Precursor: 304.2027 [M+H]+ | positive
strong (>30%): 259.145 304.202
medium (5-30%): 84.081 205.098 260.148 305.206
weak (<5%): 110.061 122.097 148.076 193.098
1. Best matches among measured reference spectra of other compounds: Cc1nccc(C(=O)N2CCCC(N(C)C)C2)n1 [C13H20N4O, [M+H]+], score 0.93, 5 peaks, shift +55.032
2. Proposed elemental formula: C17H25N3O2
3. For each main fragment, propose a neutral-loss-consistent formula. 259.145 C15H19N2O2+; 205.098 C11H13N2O2+; 84.081 C5H10N+
4. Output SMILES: CCc1cccc(NC(=O)C(=O)NCC(C2CC2)N(C)C)c1
5. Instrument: Bruker timsTOF Pro 2
6. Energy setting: 20 eV
7. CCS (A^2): 184.3
